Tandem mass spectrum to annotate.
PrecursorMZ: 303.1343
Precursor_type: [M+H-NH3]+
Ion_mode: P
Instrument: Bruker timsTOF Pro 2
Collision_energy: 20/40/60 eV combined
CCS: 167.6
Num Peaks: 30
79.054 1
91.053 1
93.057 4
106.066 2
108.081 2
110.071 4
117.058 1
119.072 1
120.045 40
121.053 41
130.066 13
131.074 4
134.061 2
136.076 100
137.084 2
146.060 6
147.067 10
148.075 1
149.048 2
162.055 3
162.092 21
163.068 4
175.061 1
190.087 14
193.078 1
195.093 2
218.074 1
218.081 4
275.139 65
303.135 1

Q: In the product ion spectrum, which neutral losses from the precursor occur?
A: CO (carbon monoxide) to 275.139
Q: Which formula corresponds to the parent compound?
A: C16H21N3O4
Q: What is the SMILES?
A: C(C)(C)(NC(=O)C1CC(=O)N(c2ccccc2OC)C1)C(N)=O
